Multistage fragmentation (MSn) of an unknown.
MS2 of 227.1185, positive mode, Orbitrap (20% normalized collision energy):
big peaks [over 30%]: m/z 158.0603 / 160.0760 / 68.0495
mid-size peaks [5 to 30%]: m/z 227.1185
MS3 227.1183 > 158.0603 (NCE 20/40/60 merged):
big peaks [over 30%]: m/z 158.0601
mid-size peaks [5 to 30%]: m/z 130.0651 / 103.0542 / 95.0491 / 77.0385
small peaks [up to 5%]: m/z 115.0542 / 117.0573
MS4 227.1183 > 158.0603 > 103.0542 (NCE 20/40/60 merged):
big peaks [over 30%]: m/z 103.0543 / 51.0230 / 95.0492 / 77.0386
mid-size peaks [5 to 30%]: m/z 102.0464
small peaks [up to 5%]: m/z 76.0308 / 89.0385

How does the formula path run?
C14H15N2O+ -(C4H7N)-> C10H8NO+ -(C2HNO)-> C8H7+
{"adduct": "[M+H]+", "formula": "C14H14N2O", "class": "Quinolines and derivatives / 8-hydroxyquinolines", "smiles": "C#CCN(C)Cc1ccc(O)c2ncccc12"}
